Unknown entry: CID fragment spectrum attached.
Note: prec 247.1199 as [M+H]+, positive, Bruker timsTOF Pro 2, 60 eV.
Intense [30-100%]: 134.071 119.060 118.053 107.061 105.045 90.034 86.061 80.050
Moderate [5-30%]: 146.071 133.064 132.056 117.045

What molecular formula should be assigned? C12H14N4O2. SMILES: O=C(Nc1ccc2[nH]ncc2c1)C1CNCCO1.
